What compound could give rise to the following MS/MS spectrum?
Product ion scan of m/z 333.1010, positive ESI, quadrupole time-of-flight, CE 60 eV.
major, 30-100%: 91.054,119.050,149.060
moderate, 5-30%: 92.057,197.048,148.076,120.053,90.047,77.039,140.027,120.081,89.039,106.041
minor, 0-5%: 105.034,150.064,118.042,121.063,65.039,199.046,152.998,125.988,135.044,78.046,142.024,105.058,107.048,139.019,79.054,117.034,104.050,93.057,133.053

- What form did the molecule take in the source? [M+H]+
- What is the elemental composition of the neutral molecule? C17H17ClN2O3
- Suggested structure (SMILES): CNC(=O)c1ccc(NCc2cccc(C(=O)OC)c2)cc1Cl
